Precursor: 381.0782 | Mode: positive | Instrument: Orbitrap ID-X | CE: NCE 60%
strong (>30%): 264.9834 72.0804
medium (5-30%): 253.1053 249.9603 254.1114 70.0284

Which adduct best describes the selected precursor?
[M+H]+
Formula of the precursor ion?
C16H18ClN4O3S+
For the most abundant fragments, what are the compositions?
264.9834 C11H6ClN2O2S+, 72.0804 C4H10N+, 70.0284 C3H4NO+
Identify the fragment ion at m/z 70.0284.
C3H4NO+
Candidate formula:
C16H17ClN4O3S
Unsaturation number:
10
Elucidated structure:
COc1ccc(Cl)c2sc(N(CCN(C)C)C(=O)c3ccno3)nc12
